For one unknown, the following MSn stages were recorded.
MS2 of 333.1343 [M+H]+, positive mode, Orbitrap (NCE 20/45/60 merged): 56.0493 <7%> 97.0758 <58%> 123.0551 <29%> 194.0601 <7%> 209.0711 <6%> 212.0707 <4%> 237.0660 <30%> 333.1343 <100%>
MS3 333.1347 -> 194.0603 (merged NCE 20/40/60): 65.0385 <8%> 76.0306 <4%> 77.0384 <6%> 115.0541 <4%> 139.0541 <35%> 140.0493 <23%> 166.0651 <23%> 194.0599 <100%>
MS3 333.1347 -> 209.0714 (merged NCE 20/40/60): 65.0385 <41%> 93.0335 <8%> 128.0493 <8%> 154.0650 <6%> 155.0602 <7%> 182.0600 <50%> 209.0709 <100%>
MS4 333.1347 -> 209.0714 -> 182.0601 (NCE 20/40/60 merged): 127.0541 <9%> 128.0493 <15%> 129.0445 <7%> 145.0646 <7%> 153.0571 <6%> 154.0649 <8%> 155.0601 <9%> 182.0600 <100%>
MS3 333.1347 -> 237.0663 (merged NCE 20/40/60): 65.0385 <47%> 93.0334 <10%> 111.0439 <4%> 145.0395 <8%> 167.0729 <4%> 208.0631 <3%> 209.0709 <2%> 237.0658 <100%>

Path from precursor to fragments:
C19H17N4O2+ -(C6H9N3O)-> C13H8NO+
C19H17N4O2+ -(C6H8N2O)-> C13H9N2O+ -(CHN)-> C12H8NO+
C19H17N4O2+ -(C5H8N2)-> C14H9N2O2+
formula	C19H16N4O2
smiles	Cc1cc(C(=O)Nc2cccc(-c3nc4ccccc4o3)c2)n(C)n1
